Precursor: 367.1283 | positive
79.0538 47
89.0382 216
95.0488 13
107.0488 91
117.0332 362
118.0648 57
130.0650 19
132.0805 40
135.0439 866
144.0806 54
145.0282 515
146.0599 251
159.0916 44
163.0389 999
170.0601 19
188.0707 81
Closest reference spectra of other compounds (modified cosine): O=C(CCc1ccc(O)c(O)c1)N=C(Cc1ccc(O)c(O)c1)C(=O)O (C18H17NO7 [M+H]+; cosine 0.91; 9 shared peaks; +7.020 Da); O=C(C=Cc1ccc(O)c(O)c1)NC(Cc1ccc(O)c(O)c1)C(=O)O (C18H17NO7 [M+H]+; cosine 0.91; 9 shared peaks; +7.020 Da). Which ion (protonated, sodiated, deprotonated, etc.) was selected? [M+H]+. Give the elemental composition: C20H18N2O5. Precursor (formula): C20H19N2O5+. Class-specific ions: 163.0389 = caffeoyl acylium, 159.0916 = tryptophan immonium. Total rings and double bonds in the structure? 13. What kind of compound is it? Organic acids and derivatives / Carboxylic acids and derivatives. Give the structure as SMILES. O=C(C=Cc1ccc(O)c(O)c1)NC(Cc1c[nH]c2ccccc12)C(=O)O. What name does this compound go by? N-Caffeoyltryptophan. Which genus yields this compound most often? Coffea. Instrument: Orbitrap ID-X. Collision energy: 60% (normalized).
